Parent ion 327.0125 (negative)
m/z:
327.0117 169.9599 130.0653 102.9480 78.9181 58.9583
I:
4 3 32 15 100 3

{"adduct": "[M-H]-", "neutral_mass": "328.0211", "formula": "C16H13BrN2O", "diagnostic_ions": "78.9181 = bromide", "smiles": "Cc1ccc(C2C=NN(c3ccc(Br)cc3)C2=O)cc1", "instrument": "Orbitrap ID-X", "collision_energy": "60% (normalized)"}
